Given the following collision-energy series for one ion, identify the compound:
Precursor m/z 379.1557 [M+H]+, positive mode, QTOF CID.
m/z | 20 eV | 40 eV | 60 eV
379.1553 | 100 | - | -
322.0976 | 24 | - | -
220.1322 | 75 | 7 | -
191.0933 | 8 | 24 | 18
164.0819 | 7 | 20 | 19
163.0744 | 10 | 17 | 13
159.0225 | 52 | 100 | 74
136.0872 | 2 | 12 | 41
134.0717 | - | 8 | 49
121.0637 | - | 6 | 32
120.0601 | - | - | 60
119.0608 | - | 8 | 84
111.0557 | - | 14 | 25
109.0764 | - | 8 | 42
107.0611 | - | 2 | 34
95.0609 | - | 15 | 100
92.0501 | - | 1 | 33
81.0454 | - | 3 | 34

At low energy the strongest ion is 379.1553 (C16H23N6O3S+), but at high energy 95.0609 (C5H7N2+) outgrows it.
Formula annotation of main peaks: 322.0976 C13H16N5O3S+; 191.0933 C9H11N4O+; 164.0819 C8H10N3O+; 159.0225 C5H7N2O2S+; 136.0872 C7H10N3+; 134.0717 C7H8N3+; 119.0608 C7H7N2+; 109.0764 C6H9N2+
Assigned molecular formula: C16H22N6O3S
Deduced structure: Cc1c(S(=O)(=O)NC2CC(=O)N(C3CC3)C2c2ccnn2C)cnn1C
